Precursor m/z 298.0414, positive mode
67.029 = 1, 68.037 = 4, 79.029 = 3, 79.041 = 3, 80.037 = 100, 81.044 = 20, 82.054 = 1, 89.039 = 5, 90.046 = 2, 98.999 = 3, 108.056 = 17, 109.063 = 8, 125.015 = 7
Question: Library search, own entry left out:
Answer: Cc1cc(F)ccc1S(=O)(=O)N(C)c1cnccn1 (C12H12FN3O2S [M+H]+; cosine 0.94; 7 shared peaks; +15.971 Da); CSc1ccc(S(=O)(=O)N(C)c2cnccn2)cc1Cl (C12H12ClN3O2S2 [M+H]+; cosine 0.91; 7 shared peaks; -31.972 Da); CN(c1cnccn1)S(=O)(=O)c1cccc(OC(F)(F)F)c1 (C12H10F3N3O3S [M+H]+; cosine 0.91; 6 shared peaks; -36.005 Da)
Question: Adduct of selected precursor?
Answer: [M+H]+
Question: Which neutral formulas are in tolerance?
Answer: C12H12ClN3O2S (+0.8 ppm), C20H8ClN (-1.4 ppm), C17H9ClFNO (-5.2 ppm), C13H10F2NO3P (-8.5 ppm); 59 CHNOPSFCl formulas within 10 ppm
Question: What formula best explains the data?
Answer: C12H12ClN3O2S
Question: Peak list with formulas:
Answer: 125.015 C7H6Cl+, 108.056 C5H6N3+, 80.037 C4H4N2+
Question: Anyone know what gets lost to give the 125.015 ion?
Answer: C5H7N3O2S
Question: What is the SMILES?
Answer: CN(c1cnccn1)S(=O)(=O)c1cccc(Cl)c1C
Question: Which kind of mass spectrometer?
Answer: Bruker timsTOF Pro 2
Question: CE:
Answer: 60 eV
Question: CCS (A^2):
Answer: 164.6
